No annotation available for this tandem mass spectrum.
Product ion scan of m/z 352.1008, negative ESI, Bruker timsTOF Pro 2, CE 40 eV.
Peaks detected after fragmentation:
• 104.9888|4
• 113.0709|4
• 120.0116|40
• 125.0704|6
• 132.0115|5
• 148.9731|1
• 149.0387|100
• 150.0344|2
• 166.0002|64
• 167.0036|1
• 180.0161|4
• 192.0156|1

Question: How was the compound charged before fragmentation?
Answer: [M+HCOO]-
Question: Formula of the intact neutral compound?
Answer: C11H21N3O3S2
Question: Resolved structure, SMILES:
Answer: C1CN(S(=O)(=O)CCNC(=O)NCC(=C)C)CCS1
